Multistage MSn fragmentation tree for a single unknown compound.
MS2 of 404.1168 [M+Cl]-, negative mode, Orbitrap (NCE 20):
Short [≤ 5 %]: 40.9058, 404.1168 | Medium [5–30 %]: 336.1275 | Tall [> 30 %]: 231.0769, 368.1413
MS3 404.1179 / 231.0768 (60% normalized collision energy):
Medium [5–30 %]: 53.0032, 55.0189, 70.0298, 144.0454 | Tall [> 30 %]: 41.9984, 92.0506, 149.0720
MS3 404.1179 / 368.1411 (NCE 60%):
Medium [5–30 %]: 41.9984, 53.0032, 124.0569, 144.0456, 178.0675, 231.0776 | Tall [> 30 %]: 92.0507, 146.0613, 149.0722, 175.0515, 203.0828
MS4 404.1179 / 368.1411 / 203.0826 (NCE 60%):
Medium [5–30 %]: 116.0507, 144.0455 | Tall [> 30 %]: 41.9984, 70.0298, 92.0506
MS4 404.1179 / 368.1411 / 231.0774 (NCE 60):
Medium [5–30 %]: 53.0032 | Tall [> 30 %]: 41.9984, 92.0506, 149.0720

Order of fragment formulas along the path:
C20H20ClFN3O3-, minus C8H9ClFN gives C12H11N2O3-
C20H20ClFN3O3-, minus ClH gives C20H19FN3O3-, minus C9H8FNO gives C11H11N2O2-
C20H20ClFN3O3-, minus ClH gives C20H19FN3O3-, minus C8H8FN gives C12H11N2O3-
Formula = C20H20FN3O3
Smiles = C1(C(=O)Nc2cccc(C(=O)NC)c2)CC(=O)N(c2ccc(F)c(C)c2)C1
